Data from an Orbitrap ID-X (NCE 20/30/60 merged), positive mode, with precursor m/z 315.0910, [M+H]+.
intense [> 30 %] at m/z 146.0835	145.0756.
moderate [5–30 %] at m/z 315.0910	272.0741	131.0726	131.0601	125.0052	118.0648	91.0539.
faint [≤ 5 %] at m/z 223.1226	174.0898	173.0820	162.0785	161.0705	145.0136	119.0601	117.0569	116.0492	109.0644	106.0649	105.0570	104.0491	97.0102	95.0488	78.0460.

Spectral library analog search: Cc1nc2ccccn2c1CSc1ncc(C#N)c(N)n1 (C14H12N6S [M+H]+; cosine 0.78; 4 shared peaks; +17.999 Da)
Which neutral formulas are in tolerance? C15H14N4O2S (-0.1 ppm), C9H13F3N4O5 (-0.3 ppm), C11H17ClF2N2O4 (-2.4 ppm); 30 CHNOPSFCl formulas within 5 ppm
Which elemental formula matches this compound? C15H14N4O2S
What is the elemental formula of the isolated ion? C15H15N4O2S+
Product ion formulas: 125.0052 C6H5OS+, 91.0539 C7H7+
What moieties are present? sulfone, benzene ring
Record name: 1-(4-methylphenyl)-5-[(phenylsulfonyl)methyl]-1H-tetrazole
Suggested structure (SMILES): c1cccc(S(=O)(=O)Cc2nnnn2-c2ccc(C)cc2)c1
